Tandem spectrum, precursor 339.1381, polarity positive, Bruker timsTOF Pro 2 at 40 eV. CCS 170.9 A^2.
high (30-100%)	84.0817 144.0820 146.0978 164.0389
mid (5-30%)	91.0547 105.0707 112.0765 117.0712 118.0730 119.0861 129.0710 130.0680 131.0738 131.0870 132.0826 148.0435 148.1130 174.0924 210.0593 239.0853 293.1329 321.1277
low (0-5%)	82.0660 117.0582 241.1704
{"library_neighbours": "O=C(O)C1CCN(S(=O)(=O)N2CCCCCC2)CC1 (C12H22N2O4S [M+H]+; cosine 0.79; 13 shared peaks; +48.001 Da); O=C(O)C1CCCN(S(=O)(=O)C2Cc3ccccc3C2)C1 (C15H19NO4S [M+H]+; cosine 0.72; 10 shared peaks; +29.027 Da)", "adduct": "[M+H]+", "neutral_mass": "338.1300", "formula": "C16H22N2O4S", "smiles": "CC1CN(S(=O)(=O)N2CCCC(C(=O)O)C2)Cc2ccccc21"}
